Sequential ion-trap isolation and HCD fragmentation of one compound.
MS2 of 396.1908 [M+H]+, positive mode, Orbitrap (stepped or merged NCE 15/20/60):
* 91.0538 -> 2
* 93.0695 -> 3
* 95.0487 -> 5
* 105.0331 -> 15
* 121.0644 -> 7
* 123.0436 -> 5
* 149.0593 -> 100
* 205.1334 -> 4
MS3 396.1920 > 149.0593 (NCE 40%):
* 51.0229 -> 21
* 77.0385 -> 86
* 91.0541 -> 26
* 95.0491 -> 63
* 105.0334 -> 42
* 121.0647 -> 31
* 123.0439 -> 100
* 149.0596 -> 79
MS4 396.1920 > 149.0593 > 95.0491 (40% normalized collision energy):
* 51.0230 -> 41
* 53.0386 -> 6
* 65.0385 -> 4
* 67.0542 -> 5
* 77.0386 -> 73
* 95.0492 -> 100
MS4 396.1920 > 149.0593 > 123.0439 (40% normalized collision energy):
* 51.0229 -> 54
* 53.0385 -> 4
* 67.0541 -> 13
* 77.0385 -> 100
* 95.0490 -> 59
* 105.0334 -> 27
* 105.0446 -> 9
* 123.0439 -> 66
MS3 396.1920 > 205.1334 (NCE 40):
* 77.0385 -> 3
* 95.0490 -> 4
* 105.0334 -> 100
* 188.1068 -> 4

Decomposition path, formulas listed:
C22H26N3O4+ -(C13H17N3O2)-> C9H9O2+ -(C3H2O)-> C6H7O+
C22H26N3O4+ -(C13H17N3O2)-> C9H9O2+ -(C2H2)-> C7H7O2+
C22H26N3O4+ -(C10H9NO3)-> C12H17N2O+
- Which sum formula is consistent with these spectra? C22H25N3O4
- SMILES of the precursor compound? O1CCOc2ccc(CNC(=O)NC3CCN(C(=O)c4ccccc4)CC3)cc21
